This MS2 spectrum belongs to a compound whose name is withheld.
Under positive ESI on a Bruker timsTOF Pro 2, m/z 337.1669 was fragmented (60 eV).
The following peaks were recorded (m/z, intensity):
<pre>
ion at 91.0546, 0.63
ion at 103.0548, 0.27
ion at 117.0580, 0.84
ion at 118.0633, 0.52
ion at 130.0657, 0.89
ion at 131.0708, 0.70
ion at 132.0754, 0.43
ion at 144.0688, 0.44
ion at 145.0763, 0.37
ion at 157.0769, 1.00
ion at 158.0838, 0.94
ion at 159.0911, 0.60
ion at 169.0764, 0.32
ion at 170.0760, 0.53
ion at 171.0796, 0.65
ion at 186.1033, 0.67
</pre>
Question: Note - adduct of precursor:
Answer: [M+H]+
Question: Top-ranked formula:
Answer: C19H20N4O2
Question: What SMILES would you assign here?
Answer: n1cccn1-c1ccc(C)c(NCC(=O)Nc2cccc(OC)c2)c1
